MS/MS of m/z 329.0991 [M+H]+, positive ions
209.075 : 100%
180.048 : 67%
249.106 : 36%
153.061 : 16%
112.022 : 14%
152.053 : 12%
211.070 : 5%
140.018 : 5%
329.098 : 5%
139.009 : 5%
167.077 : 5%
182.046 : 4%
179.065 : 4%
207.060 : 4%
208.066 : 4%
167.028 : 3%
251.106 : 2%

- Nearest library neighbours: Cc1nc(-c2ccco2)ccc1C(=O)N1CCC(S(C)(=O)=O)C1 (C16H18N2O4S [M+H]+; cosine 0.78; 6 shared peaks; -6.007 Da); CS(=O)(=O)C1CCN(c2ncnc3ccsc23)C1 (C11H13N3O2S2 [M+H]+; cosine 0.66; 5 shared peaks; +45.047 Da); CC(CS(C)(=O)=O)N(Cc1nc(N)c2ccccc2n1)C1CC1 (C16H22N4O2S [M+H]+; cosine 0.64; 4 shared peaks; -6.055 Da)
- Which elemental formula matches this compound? C14H20N2O3S2
- Identify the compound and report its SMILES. Cc1nc(CC2CC2)sc1C(=O)N1CCC(S(C)(=O)=O)C1
- What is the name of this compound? 2-(cyclopropylmethyl)-5-(3-methanesulfonylpyrrolidine-1-carbonyl)-4-methyl-1,3-thiazole
- MS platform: Bruker timsTOF Pro 2
- Energy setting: 40 eV
- CCS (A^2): 175.0
